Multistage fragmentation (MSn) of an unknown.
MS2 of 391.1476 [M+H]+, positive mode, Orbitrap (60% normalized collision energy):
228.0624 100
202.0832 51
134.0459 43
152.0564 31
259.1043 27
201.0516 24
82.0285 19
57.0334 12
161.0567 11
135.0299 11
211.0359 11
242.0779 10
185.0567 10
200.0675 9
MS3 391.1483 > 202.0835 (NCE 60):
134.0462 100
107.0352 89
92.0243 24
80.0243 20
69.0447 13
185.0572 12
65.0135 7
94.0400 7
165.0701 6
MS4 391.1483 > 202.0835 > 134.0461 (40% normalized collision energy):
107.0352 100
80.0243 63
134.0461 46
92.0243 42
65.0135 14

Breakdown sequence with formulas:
C15H19N8O5+ -(C7H11NO5)-> C8H8N7+ -(C3H4N2)-> C5H4N5+
Q: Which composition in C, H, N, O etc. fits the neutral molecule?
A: C15H18N8O5
Q: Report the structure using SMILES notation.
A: CNC(=O)c1cnn(-c2nc(N)c3ncn(C4OC(CO)C(O)C4O)c3n2)c1
Q: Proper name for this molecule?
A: Regadenoson
